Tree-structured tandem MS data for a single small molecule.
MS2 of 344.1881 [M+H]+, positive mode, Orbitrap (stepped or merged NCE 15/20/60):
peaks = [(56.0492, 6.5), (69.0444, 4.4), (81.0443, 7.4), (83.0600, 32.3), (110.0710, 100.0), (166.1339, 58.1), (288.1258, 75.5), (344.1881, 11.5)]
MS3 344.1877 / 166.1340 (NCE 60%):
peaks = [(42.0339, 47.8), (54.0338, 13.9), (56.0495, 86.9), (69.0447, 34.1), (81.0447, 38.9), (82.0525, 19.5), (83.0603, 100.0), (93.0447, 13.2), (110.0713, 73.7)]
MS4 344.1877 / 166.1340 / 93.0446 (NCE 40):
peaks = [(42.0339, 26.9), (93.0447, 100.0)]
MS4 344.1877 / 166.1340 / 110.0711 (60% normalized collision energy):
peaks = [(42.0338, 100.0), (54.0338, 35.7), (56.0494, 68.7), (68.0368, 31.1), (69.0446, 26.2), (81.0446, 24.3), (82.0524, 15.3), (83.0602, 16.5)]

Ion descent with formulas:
C18H23FN5O+, minus C9H7FN2O gives C9H16N3+, minus C4H11N gives C5H5N2+
C18H23FN5O+, minus C9H7FN2O gives C9H16N3+, minus C4H8 gives C5H8N3+
Question: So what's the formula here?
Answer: C18H22FN5O
Question: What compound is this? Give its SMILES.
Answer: Cc1cc(-c2noc(C(C)Nc3cnn(C(C)(C)C)c3)n2)ccc1F
